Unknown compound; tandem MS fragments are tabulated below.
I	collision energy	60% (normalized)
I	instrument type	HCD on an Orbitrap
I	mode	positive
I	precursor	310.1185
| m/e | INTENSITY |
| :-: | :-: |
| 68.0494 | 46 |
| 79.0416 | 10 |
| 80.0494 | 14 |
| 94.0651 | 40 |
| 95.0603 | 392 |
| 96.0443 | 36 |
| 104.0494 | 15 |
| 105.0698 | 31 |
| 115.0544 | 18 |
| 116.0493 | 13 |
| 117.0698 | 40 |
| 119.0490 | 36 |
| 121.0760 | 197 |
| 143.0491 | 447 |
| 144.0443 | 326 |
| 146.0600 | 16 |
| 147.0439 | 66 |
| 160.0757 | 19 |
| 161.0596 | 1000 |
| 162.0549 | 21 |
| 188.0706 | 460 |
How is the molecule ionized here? [M+H]+. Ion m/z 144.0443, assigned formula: C9H6NO+. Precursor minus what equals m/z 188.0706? C6H6N2O. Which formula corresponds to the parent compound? C17H15N3O3. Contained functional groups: amide; imide; benzene ring; pyridine. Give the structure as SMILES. c1ncccc1NC(=O)C(C)N1C(=O)c2ccc(C)cc2C1=O.
